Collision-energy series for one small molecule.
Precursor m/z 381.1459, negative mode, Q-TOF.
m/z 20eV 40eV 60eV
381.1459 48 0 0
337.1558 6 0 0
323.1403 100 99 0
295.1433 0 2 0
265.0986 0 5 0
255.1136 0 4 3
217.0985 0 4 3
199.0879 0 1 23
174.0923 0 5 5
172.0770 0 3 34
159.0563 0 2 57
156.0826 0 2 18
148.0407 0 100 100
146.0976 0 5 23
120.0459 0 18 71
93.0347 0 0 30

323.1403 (C19H19N2O3-) dominates at low energy and 148.0407 (C8H6NO2-) at high energy.
{"adduct": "[M-H]-", "fragments": "323.1403 C19H19N2O3-; 199.0879 C12H11N2O-; 172.0770 C11H10NO-; 159.0563 C9H7N2O-; 156.0826 C11H10N-; 148.0407 C8H6NO2-; 146.0976 C10H12N-; 120.0459 C7H6NO-", "formula": "C21H22N2O5", "smiles": "Cc1ccc(N2CCCC2=O)c(C(=O)NCc2cccc(OCC(=O)O)c2)c1"}
